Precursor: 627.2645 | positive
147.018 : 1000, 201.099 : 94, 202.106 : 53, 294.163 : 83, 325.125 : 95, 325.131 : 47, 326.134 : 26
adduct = [2M+Na]+
formula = C15H18N4O3
name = 4-(3-hydroxyphenyl)-N-(5-methyl-1,2-oxazol-3-yl)piperazine-1-carboxamide
smiles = Cc1cc(NC(=O)N2CCN(c3cccc(O)c3)CC2)no1
instrument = Bruker timsTOF Pro 2
collision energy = 60 eV
ccs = 252.8
